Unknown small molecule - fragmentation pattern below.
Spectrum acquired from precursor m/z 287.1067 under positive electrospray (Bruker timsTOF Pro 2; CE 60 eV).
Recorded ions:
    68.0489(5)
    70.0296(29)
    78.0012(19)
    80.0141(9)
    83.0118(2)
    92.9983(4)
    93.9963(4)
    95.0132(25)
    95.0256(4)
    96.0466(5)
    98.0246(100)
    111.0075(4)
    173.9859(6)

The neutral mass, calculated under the [M+H]+ assumption, is 287.1067 - 1.0073 = 286.0994 Da.
Elemental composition C12H18N2O4S (+2.4 ppm, RDBE 5), picked from 40 formulas within 10 ppm.
Subformula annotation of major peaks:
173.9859 C5H4NO4S+, loss of C7H15N
95.0132 C5H3O2+, loss of C7H16N2O2S
93.9963 CH4NO2S+, loss of C11H15NO2
92.9983 C5HO2+, loss of C7H18N2O2S
80.0141 C4H2NO+, loss of C8H17NO3S
78.0012 CH4NOS+, loss of C11H15NO3
68.0489 C4H6N+, loss of C8H13NO4S
Likely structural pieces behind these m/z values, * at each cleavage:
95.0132 *C(=O)c1ccc(*)o1
93.9963 *S(=O)(=O)NC
92.9983 *C(=O)c1ccc(*)o1
We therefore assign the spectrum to CNS(=O)(=O)c1ccc(C(=O)NCC2(C)CCC2)o1, a compound of formula C12H18N2O4S.
